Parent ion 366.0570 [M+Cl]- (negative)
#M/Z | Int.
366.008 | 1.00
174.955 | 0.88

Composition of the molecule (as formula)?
C17H17NO4S
Instrument:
Orbitrap ID-X
Which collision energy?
NCE 15%
